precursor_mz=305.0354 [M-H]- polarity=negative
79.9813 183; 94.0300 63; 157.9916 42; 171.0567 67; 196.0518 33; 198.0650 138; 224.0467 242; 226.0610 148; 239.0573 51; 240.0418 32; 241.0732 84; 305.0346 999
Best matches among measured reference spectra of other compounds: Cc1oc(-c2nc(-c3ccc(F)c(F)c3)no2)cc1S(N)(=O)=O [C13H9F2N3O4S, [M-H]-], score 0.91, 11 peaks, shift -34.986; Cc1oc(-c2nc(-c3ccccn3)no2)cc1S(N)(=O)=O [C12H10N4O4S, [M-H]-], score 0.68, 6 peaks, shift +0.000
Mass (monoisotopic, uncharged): 306.0423
Formula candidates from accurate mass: C20H6N2O2 (-0.8 ppm), C12H10N4O4S (+1.3 ppm), C12H11ClN6S (-9.0 ppm); 80 CHNOPSFCl formulas within 10 ppm
Which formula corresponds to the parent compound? C12H10N4O4S
Which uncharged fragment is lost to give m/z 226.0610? HNO2S
Substructures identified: sulfonamide, pyridine, furan
Annotated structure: Cc1oc(-c2nc(-c3ccncc3)no2)cc1S(N)(=O)=O
MS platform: Bruker timsTOF Pro 2
CE: 20 eV
CCS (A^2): 173.4
